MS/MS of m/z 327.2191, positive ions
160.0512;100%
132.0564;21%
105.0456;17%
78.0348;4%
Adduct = [M+H]+
Formula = C19H26N4O
Fragments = 160.0512 C8H6N3O+, 132.0564 C7H6N3+, 78.0348 C5H4N+
Smiles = Cc1ccn2ncc(C(=O)N3CCCC4(CCCCC4)CC3)c2n1
Name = 9-{5-methylpyrazolo[1,5-a]pyrimidine-3-carbonyl}-9-azaspiro[5.6]dodecane
Instrument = Bruker timsTOF Pro 2
Collision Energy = 60 eV
Ccs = 180.6
